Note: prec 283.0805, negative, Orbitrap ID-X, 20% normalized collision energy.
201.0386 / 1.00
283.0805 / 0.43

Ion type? [M-H]-. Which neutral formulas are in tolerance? C10H8N10O (-1.7 ppm), C12H11F3N4O (-2.5 ppm), C7H14F2N6O2S (+3.8 ppm), C9H20N2O4S2 (+4.7 ppm); 17 CHNOPSFCl formulas within 5 ppm. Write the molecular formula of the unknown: C12H11F3N4O. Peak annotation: 201.0386 C7H4F3N4-. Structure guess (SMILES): CC1CC1C(=O)Nc1n[nH]c2nc(C(F)(F)F)ccc12.
